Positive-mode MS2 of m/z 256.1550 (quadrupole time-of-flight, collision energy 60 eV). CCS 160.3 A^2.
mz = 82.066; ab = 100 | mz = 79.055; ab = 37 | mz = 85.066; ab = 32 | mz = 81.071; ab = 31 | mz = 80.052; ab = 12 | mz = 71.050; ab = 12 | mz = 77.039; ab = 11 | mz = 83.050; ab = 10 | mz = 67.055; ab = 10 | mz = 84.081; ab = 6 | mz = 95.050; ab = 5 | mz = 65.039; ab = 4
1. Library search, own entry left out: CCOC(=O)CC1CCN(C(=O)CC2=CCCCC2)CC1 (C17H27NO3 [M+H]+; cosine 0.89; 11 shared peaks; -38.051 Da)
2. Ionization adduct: [M+H]+
3. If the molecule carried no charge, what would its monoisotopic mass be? 255.1471
4. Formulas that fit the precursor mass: C13H21NO4 (+2.6 ppm), C7H22N5O3P (+6.7 ppm), C11H18FN5O (-7.1 ppm), C14H22FNS (+7.9 ppm), C13H22ClN3 (-9.8 ppm); 9 CHNOPSFCl formulas within 10 ppm
5. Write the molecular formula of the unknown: C13H21NO4
6. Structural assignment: O=C(O)CC1CCN(C(=O)CC2CCCO2)CC1
